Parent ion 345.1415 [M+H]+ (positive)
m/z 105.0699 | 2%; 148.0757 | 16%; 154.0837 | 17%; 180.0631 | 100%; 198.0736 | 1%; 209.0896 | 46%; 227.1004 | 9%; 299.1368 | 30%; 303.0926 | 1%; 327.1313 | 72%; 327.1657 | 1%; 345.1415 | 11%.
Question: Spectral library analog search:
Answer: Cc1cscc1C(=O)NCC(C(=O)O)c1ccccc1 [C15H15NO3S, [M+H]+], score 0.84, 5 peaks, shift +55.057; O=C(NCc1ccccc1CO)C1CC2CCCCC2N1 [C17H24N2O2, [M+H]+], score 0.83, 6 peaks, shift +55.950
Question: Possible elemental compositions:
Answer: C13H24Cl2F2N4 (-1.1 ppm), C16H19F3N2O3 (-1.6 ppm), C18H23ClF2O2 (-3.6 ppm); 38 CHNOPSFCl formulas within 5 ppm
Question: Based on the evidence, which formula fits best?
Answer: C16H19F3N2O3
Question: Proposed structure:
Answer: OC(=O)C(CNC(=O)N1CCC(C(F)(F)F)CC1)c1ccccc1
Question: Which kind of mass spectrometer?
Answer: Orbitrap ID-X
Question: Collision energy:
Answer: 20% (normalized)
